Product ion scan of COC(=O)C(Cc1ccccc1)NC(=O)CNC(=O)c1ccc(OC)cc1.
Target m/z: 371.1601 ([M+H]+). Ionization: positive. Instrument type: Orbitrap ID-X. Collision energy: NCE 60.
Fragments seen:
95.0488, 0.05 [C6H7O+];
105.0443, 0.02;
120.0803, 0.27 [C8H10N+];
125.0592, 0.05;
135.0436, 1.00 [C8H7O2+];
179.0851, 0.02;
206.0961, 0.05
